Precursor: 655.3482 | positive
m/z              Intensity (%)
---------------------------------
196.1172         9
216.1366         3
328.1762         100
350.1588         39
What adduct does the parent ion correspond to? [2M+H]+
Provide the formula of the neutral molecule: C17H21N5O2
Parent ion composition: C34H43N10O4+
Peak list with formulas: 328.1762 C17H22N5O2+
Annotation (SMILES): Cc1ccccc1CC(=O)N1CCCC(n2cnc(C(N)=O)n2)C1
Known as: 1-{1-[2-(2-methylphenyl)acetyl]piperidin-3-yl}-1H-1,2,4-triazole-3-carboxamide
Which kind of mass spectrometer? Bruker timsTOF Pro 2
CE: stepped 20/40/60 eV
CCS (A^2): 238.5
